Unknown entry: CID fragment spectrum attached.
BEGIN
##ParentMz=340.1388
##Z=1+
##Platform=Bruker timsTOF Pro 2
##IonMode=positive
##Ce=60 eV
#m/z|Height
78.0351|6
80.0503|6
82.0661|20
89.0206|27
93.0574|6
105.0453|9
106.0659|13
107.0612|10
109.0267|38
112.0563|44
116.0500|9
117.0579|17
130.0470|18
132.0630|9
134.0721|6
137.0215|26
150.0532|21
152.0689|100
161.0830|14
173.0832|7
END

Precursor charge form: [M+H]+. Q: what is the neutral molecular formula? C15H16F3N5O. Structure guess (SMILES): CN1CC(C(=O)Nc2c[nH]nc2-c2ccccn2)C(C(F)(F)F)C1.
